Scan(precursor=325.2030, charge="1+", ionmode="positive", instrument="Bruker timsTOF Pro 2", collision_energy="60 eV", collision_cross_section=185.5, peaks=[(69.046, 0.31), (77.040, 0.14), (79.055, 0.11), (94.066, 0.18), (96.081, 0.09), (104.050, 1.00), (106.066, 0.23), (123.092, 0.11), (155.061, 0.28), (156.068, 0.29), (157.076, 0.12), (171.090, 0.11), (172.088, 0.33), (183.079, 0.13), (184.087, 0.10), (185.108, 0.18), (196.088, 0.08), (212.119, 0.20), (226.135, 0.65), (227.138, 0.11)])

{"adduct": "[M+H]+", "neutral_mass": "324.1950", "precursor_ion": "C19H25N4O+", "fragments": "226.135 C14H16N3+; 172.088 C10H10N3+; 156.068 C10H8N2+", "diagnostic_ions": "77.040 = phenyl", "formula": "C19H24N4O", "smiles": "CC(C)C(Nc1ccnc(-c2ccccc2)n1)C(=O)N1CCCC1"}
